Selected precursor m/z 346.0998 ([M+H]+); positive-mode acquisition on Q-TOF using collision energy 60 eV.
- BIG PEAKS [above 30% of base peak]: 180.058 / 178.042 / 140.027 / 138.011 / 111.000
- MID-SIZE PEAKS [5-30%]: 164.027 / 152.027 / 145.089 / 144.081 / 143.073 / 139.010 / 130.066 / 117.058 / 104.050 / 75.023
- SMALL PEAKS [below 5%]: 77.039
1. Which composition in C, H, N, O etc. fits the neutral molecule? C14H20ClN3O3S
2. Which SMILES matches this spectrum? c1ccc(Cl)cc1N1CCC(NC(=O)CNS(=O)(=O)CC)C1
